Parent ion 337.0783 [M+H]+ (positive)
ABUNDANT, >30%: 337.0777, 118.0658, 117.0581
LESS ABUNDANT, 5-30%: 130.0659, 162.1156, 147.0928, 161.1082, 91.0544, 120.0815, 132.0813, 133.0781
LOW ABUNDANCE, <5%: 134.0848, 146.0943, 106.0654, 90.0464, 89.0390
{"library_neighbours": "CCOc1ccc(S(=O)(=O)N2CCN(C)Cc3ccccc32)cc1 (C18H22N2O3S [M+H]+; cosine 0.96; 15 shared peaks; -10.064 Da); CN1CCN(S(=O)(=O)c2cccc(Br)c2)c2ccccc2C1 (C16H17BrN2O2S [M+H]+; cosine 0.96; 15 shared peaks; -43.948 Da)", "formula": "C16H17ClN2O2S", "smiles": "CN1CCN(S(=O)(=O)c2cccc(Cl)c2)c2ccccc2C1", "name": "1-(3-chlorobenzenesulfonyl)-4-methyl-2,3,4,5-tetrahydro-1H-1,4-benzodiazepine", "instrument": "Bruker timsTOF Pro 2", "collision_energy": "stepped 20/40/60 eV", "ccs": "171.0"}
